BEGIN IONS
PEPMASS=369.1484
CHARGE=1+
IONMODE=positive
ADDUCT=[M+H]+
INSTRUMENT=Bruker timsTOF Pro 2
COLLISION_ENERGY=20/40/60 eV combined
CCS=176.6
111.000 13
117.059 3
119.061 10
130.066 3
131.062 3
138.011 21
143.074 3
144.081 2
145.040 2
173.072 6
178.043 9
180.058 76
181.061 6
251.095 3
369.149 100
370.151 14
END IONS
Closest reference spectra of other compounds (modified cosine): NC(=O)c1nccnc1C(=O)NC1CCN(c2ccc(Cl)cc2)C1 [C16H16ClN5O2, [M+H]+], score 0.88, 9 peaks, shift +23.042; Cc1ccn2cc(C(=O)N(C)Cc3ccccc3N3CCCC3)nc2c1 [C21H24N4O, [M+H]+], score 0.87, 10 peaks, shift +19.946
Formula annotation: C20H21ClN4O
Identify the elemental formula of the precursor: C20H22ClN4O+
What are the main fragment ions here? 180.058 C10H11ClN+, 178.043 C10H9ClN+, 138.011 C7H5ClN+, 119.061 C7H7N2+, 111.000 C6H4Cl+
Structural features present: amide, aniline nitrogen, benzene ring, pyrrolidine, imidazole, aryl chloride
Compound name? 3-(1H-1,3-benzodiazol-1-yl)-N-[1-(3-chlorophenyl)pyrrolidin-3-yl]propanamide
Identify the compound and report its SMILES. O=C(CCn1cnc2ccccc21)NC1CCN(c2cccc(Cl)c2)C1
